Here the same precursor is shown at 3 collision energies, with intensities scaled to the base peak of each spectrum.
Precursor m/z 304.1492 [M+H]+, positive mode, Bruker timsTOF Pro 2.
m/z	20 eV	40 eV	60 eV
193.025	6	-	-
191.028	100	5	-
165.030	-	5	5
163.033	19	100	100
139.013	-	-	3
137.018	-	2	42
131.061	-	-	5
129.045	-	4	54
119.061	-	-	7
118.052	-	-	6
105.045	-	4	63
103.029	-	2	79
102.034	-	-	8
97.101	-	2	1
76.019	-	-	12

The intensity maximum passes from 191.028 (C9H7N2OS+) at low energy to 163.033 (C8H7N2S+) at high energy.
Molecular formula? C16H21N3OS. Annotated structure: CC(Sc1cc(C#N)ccn1)C(=O)NC1CCCCC1C.
